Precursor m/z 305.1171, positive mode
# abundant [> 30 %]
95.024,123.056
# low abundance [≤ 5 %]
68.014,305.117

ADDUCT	[M+H]+
FORMULA	C15H17ClN4O
PRECURSOR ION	C15H18ClN4O+
FRAGMENTS	123.056 C6H7N2O+, 95.024 C4H3N2O+
SMILES	CCn1cc(C(=O)Nc2cc(Cl)ccc2NC2CC2)cn1
INSTRUMENT	Bruker timsTOF Pro 2
COLLISION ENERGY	20/40/60 eV combined
CCS	173.7
